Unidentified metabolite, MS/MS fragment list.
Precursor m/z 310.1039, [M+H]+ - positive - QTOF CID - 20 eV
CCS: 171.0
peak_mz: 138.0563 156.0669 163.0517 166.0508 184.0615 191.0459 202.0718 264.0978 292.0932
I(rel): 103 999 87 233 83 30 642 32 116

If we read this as [M+H]+, the neutral should be 310.1039 - 1.0073 = 309.0966 Da.
formula_candidates=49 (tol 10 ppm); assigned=C13H15N3O6; error=+1.7 ppm; rdbe=8
Candidate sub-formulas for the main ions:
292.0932 C13H14N3O5+, loss of water (H2O)
264.0978 C12H14N3O4+, loss of formic acid (or H2O + CO) (CH2O2)
163.0517 C8H7N2O2+, loss of C5H9NO4
156.0669 C7H10NO3+, loss of C6H6N2O3
138.0563 C7H8NO2+, loss of C6H8N2O4
Compound: 3-{3-[3-(furan-2-yl)-1,2,4-oxadiazol-5-yl]propanamido}-2-hydroxy-2-methylpropanoic acid. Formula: C13H15N3O6. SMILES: CC(O)(CNC(=O)CCc1nc(-c2ccco2)no1)C(=O)O.
